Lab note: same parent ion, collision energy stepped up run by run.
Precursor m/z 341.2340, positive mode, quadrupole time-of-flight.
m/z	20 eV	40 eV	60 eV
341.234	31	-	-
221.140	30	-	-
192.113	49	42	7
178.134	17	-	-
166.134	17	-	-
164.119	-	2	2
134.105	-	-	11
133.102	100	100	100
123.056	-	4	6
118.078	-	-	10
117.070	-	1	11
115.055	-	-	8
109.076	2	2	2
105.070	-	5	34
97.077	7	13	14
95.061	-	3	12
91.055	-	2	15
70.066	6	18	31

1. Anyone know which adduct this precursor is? [M+H]+
2. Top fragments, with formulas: 221.140 C11H17N4O+; 192.113 C10H14N3O+; 166.134 C9H16N3+; 133.102 C10H13+; 118.078 C9H10+; 117.070 C9H9+; 105.070 C8H9+; 97.077 C5H9N2+
3. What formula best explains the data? C20H28N4O
4. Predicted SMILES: Cc1cc(C)c(CNC(=O)N2CCCC2Cc2ccnn2C)c(C)c1
